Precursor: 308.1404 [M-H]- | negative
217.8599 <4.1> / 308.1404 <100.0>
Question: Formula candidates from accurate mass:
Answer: C18H19N3O2 (-0.2 ppm), C10H21ClFN7O (-1.1 ppm), C11H19N9S (-2.4 ppm), C13H20ClN7 (+2.6 ppm), C13H22F3N3S (-3.2 ppm); 14 CHNOPSFCl formulas within 5 ppm
Question: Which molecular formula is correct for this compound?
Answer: C18H19N3O2
Question: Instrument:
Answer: Orbitrap ID-X
Question: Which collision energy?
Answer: 20% (normalized)
